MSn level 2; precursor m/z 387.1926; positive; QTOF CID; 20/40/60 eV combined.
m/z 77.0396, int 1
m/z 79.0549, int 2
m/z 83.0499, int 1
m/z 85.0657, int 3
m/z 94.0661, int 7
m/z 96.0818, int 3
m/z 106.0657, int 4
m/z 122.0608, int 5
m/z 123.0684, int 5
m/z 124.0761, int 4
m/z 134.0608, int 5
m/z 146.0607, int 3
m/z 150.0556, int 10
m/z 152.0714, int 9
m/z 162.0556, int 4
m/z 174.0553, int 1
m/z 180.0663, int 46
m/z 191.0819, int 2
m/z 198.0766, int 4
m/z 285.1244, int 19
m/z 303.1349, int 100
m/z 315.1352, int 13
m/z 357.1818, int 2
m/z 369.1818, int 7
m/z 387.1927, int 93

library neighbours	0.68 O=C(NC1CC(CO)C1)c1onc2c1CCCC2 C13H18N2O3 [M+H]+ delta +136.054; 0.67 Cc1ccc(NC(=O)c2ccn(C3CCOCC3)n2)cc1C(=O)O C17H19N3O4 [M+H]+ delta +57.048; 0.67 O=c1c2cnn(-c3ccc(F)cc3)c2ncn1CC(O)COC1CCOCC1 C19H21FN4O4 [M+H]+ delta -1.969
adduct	[M+H]+
neutral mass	386.1842
formula	C21H26N2O5
fragments	303.1349 C16H19N2O4+, 285.1244 C16H17N2O3+, 180.0663 C9H10NO3+
smiles	C1(c2nc(C(=O)Nc3ccc(OC4CCOCC4)c(C)c3)co2)CCOCC1
